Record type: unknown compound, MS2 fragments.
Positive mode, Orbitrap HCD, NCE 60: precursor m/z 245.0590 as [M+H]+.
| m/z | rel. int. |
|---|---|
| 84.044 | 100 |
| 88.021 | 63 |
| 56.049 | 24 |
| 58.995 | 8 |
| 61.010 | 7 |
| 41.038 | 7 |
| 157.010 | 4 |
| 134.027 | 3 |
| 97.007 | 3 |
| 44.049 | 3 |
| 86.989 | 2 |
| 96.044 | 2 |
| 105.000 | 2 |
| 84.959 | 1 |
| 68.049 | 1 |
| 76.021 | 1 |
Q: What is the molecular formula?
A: C9H12N2O4S
Q: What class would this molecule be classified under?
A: Amino acids, peptides, and analogues
Q: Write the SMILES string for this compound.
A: O=C1CCC(C(=O)N2CSCC2C(=O)O)N1
Q: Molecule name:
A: Pidotimod
